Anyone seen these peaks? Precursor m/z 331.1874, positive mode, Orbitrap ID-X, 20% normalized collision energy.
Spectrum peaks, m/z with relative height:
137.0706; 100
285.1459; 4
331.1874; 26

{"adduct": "[M+H]+", "formula": "C16H22N6O2", "smiles": "c1nn(C2CCN(C(=O)c3c(C)nn(C)c3C)C2)cc1NC(C)=O", "name": "N-{1-[1-(1,3,5-trimethyl-1H-pyrazole-4-carbonyl)pyrrolidin-3-yl]-1H-pyrazol-4-yl}acetamide"}
